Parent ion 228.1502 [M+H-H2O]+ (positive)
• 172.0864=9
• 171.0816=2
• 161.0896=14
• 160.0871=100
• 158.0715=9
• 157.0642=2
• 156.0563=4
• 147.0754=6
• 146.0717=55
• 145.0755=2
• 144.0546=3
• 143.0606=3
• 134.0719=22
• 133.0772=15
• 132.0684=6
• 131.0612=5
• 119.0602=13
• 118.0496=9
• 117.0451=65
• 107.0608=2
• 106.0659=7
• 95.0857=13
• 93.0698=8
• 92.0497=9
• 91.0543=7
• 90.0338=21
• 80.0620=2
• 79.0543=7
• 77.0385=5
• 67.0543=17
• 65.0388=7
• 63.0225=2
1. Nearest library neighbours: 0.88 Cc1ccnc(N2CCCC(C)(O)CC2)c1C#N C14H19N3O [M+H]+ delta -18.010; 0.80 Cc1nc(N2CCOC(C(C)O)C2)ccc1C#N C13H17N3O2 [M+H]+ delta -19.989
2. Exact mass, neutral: 245.1528
3. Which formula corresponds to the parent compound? C14H19N3O
4. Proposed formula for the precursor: C14H18N3+
5. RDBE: 7
6. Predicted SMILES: Cc1ccc(N2CCCC(C)(O)CC2)nc1C#N
7. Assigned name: 6-(4-hydroxy-4-methylazepan-1-yl)-3-methylpyridine-2-carbonitrile
8. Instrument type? Bruker timsTOF Pro 2
9. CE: 40 eV
10. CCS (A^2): 152.7
